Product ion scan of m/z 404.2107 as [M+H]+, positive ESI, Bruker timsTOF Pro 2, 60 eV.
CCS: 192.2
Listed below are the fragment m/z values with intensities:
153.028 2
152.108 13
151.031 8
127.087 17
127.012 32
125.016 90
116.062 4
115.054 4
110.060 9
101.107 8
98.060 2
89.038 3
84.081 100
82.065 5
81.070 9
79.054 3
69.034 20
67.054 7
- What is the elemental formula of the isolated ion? C22H31ClN3O2+
- Fragment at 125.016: C7H6Cl+
- Fingerprint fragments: 125.016 = chlorobenzyl; 84.081 = tetrahydropyridinium (piperidine type)
- What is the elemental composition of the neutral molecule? C22H30ClN3O2
- Double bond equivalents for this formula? 9
- Substructures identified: amide, urea, benzene ring, piperidine, aryl chloride
- In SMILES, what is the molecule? O=C(NCC1(c2cccc(Cl)c2)CCCC1)NC1CCN(C(=O)C2CC2)CC1
